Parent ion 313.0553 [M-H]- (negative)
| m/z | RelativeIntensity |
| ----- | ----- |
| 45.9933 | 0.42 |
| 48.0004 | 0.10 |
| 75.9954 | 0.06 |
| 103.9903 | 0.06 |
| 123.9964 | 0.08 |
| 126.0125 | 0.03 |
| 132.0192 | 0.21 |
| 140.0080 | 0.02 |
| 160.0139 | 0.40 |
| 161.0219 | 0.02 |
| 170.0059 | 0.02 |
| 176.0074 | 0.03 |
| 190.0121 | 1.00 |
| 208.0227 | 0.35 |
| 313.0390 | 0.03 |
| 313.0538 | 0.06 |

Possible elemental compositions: C12H9F3N4O3 (-0.3 ppm), C19H16Cl2 (-1.0 ppm), C12H17F3O2S2 (+1.2 ppm); 37 CHNOPSFCl formulas within 5 ppm. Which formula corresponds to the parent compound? C12H9F3N4O3. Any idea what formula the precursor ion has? C12H8F3N4O3-. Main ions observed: 190.0121 C7H3F3NO2-; 45.9933 NO2-. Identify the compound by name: N-(1-methyl-1H-pyrazol-3-yl)-2-nitro-4-(trifluoromethyl)benzamide. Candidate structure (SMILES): Cn1ccc(NC(=O)c2ccc(C(F)(F)F)cc2[N+](=O)[O-])n1. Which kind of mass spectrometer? Orbitrap ID-X, MSn scans merged into one pseudo-MS2. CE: merged NCE 20/30/40/60.
